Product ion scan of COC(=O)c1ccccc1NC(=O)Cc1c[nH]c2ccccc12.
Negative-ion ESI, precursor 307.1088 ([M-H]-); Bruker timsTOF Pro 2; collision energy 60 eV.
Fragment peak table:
+++ (30-100%): [92.0506 [C6H6N-]; 91.0429 [C6H5N-]; 90.0347 [C6H4N-]]
++ (5-30%): [135.0322 [C7H5NO2-]; 120.0463 [C7H6NO-]; 128.0513 [C9H6N-]; 130.0675 [C9H8N-]]
+ (0-5%): [150.0561 [C8H8NO2-]; 118.0291 [C7H4NO-]; 232.0631; 132.0435]
Ion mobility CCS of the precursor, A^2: 168.2
